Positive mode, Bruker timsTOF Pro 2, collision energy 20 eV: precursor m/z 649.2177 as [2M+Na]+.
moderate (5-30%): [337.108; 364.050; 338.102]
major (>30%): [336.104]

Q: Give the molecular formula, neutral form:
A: C15H20FNO3S
